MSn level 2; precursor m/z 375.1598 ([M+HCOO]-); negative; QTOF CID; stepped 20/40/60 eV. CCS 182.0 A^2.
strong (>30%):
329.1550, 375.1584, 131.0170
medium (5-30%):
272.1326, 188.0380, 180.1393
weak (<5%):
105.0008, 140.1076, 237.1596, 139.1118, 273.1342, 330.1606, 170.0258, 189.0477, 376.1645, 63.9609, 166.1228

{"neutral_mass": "330.1613", "precursor_ion": "C16H27N2O6S-", "fragments": "329.1550 C15H25N2O4S-, 272.1326 C13H22NO3S-, 188.0380 C7H10NO3S-, 180.1393 C11H18NO-, 140.1076 C8H14NO-, 131.0170 C5H7O2S-, 105.0008 C3H5O2S-", "formula": "C15H26N2O4S", "rdbe": "4", "smiles": "C(C(=O)NC)C1CS(=O)(=O)CCN1C(=O)CC1(C)CCCC1"}
